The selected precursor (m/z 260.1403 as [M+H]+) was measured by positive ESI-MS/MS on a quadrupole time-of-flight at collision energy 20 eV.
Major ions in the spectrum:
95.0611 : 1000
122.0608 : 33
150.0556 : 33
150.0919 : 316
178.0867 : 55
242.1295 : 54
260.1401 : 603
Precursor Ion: C14H18N3O2+
Fragments: 242.1295 C14H16N3O+; 178.0867 C10H12NO2+; 150.0919 C9H12NO+; 122.0608 C7H8NO+; 95.0611 C5H7N2+
Formula: C14H17N3O2
Rdbe: 8
Groups: amide; benzene ring; pyrazole
Smiles: CCOc1cccc(NC(=O)Cn2cc(C)cn2)c1
Name: N-(3-ethoxyphenyl)-2-(4-methyl-1H-pyrazol-1-yl)acetamide
